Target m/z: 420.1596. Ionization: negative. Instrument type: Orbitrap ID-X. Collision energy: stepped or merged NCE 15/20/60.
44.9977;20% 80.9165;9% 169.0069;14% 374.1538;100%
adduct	[M+HCOO]-
formula	C19H25N3O3S
smiles	CN(C)S(=O)(=O)c1ccc(NCC2(c3ccccc3)CCOCC2)nc1
